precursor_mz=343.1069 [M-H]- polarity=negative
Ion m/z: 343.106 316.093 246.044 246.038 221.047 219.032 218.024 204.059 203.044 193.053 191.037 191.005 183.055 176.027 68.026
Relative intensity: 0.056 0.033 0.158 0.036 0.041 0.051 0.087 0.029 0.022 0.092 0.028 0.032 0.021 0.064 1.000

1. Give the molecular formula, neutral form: C16H17ClN6O
2. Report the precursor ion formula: C16H16ClN6O-
3. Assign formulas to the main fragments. 246.044 C12H9ClN3O-; 219.032 C11H8ClN2O-; 193.053 C10H10ClN2-; 176.027 C10H7ClN-; 68.026 C2H2N3-
4. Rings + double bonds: 11
5. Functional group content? amide; benzene ring; pyrazole; aryl chloride
6. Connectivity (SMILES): c1cc(Cl)cc(-n2ncc(NC(=O)C(C)n3cncn3)c2CC)c1
7. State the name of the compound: N-[1-(3-chlorophenyl)-5-ethyl-1H-pyrazol-4-yl]-2-(1H-1,2,4-triazol-1-yl)propanamide
8. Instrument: Bruker timsTOF Pro 2
9. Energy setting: 40 eV
10. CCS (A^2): 185.8
